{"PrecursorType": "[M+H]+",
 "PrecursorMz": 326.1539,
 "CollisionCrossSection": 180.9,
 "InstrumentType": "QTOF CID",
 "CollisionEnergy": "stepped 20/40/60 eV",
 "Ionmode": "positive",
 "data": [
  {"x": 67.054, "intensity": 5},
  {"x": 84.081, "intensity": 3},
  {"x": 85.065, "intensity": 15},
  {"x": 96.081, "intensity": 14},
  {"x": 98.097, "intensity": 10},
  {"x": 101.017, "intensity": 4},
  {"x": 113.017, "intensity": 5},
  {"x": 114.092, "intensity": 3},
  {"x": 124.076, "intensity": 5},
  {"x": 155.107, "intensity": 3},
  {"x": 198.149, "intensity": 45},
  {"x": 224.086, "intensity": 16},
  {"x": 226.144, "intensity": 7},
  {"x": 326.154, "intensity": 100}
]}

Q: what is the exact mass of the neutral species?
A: 325.1460
Q: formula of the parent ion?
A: C15H24N3O3S+
Q: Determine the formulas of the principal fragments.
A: 224.086 C10H14N3OS+, 198.149 C11H20NO2+, 98.097 C6H12N+, 96.081 C6H10N+, 85.065 C5H9O+
Q: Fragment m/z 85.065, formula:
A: C5H9O+
Q: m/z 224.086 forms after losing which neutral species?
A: C5H10O2
Q: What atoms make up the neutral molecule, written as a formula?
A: C15H23N3O3S
Q: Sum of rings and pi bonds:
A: 6
Q: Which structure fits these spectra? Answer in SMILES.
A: O=C(CN1CCC(OCC2CCCO2)CC1)Nc1nccs1
